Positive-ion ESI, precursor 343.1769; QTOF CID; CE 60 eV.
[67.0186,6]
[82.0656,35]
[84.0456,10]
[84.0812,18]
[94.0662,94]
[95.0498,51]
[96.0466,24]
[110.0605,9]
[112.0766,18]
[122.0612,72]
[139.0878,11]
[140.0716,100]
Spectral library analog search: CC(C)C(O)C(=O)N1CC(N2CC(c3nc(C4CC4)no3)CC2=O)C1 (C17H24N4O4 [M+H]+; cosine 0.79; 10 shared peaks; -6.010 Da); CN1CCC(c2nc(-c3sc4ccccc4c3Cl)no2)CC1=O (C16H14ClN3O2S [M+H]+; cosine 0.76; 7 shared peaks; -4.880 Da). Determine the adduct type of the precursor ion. [M+H]+. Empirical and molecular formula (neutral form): C18H22N4O3. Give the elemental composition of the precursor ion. C18H23N4O3+. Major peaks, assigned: 122.0612 C7H8NO+; 95.0498 C6H7O+; 94.0662 C6H8N+. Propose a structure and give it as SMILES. O=C(C=C1CCC1)N1CC(N2CC(c3nc(C4CC4)no3)CC2=O)C1.
